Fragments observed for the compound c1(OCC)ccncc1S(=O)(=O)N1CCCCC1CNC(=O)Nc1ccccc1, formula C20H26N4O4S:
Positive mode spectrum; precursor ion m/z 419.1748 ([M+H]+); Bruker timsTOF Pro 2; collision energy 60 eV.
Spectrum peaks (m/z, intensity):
mz,intensity,formula
77.0397,16,C6H5+
78.0348,6,C5H4N+
81.0703,6,C6H9+
82.0659,8,C5H8N+
84.0813,9,C5H10N+
94.0294,17,C5H4NO+
94.0660,28,C6H8N+
96.0451,7,C5H6NO+
96.0816,16,C6H10N+
97.0892,6,C6H11N+
98.0972,11,C6H12N+
122.0609,39,C7H8NO+
139.0872,15,C7H11N2O+
141.1029,100,C7H13N2O+
141.9964,20,C5H4NO2S+
157.9914,34,C5H4NO3S+
Ion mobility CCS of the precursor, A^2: 193.9
